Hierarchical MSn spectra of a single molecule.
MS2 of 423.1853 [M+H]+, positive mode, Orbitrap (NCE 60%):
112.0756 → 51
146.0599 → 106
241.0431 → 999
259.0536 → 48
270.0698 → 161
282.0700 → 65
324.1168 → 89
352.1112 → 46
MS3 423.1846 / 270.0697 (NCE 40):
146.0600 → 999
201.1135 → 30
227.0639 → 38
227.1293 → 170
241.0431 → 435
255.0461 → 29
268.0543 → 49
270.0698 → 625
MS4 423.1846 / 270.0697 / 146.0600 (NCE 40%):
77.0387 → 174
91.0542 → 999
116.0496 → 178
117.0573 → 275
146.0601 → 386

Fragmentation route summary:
C23H27N4O2S+, minus C9H15NO gives C14H12N3OS+
Predicted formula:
C23H26N4O2S
Elucidated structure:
Cc1ccc(-n2c(N3CCC(C(=O)NCC4CC4)CC3)nc3ccsc3c2=O)cc1
Name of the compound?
N-(CYCLOPROPYLMETHYL)-1-[3-(4-METHYLPHENYL)-4-OXO-3H,4H-THIENO[3,2-D]PYRIMIDIN-2-YL]PIPERIDINE-4-CARBOXAMIDE
